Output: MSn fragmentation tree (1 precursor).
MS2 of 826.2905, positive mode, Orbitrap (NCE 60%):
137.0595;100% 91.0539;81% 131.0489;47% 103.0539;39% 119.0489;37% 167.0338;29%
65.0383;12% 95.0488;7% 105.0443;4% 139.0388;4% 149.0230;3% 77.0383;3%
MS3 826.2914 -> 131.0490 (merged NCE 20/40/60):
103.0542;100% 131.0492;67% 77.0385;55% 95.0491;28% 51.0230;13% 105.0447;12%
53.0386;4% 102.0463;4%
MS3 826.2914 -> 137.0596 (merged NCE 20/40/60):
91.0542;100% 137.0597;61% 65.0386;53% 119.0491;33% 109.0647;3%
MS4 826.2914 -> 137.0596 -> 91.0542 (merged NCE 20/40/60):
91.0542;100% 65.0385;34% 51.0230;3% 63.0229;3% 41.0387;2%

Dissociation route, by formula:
C41H48NO17+ -(C32H41NO16)-> C9H7O+
C41H48NO17+ -(C33H39NO15)-> C8H9O2+ -(CH2O2)-> C7H7+
Question: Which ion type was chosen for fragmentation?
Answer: [M+NH4]+
Question: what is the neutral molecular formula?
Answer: C41H44O17
Question: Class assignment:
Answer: Prenol lipids / Terpene glycosides
Question: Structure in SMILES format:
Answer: O=C(C=Cc1ccccc1)OCC=C1C(OC2OC(CO)C(O)C(O)C2O)OC=C(C(=O)OCCc2ccc(O)c(O)c2)C1CC(=O)OCCc1ccc(O)c(O)c1
